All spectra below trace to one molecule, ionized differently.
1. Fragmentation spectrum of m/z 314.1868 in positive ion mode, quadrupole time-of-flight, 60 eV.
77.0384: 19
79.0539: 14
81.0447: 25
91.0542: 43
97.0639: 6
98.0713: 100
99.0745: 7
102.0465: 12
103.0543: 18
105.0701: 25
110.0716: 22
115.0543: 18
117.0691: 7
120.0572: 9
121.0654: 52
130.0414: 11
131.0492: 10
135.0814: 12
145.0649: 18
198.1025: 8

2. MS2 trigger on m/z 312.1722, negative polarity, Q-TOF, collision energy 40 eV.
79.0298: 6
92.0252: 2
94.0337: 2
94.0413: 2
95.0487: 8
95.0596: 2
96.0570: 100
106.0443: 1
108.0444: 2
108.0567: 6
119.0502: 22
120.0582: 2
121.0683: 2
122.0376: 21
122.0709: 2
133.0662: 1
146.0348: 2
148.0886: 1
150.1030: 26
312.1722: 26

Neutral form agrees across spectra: 313.1795 from 314.1868 as [M+H]+; 313.1795 from 312.1722 as [M-H]-.
Question: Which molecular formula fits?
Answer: C18H23N3O2
Question: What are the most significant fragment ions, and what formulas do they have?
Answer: from the [M+H]+ precursor, 121.0654 C8H9O+, 105.0701 C8H9+, 98.0713 C4H8N3+, 91.0542 C7H7+, 81.0447 C4H5N2+
Question: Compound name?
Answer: N-[1-(cyclopropylmethyl)-4-methyl-1H-pyrazol-5-yl]-3-(3-methoxyphenyl)propanamide
Question: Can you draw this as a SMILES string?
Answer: COc1cccc(CCC(=O)Nc2c(C)cnn2CC2CC2)c1
